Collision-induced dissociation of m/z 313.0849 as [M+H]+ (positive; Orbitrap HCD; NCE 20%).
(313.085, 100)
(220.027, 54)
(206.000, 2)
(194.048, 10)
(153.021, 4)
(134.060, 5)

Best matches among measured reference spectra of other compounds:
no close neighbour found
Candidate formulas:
C11H18F2N2O2S2 (-0.5 ppm), C16H13ClN4O (-0.5 ppm), C8H16F4N2O4S (+3.0 ppm); 33 CHNOPSFCl formulas within 5 ppm
What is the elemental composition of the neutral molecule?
C16H13ClN4O
Which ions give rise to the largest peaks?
220.027 C10H7ClN3O+; 194.048 C9H9ClN3+
Deduced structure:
Cc1c(C(=O)Nc2ccccc2)cnn1-c1cccnc1Cl
